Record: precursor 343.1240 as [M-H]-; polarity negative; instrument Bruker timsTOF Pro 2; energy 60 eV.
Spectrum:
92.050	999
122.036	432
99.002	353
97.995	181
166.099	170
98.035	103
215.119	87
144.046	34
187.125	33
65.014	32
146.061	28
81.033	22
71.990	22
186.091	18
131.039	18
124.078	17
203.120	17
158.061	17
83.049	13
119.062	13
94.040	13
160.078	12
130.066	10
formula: C17H20N4O2S
groups: amide; tertiary amine; benzene ring; piperidine; thiazole
smiles: N1(CC(=O)Nc2nccs2)CCCC(C(=O)Nc2ccccc2)C1
